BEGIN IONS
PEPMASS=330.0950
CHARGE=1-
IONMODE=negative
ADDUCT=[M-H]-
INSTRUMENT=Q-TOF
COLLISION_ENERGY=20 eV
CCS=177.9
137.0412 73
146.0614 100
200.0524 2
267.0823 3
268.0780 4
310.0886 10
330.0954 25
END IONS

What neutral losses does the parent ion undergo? FH (hydrogen fluoride) to 310.0886. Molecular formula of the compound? C18H15F2NO3. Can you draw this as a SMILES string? O=C(O)CC(NC(=O)C1Cc2ccccc21)c1ccc(F)cc1F. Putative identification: 3-({bicyclo[4.2.0]octa-1,3,5-trien-7-yl}formamido)-3-(2,4-difluorophenyl)propanoic acid.
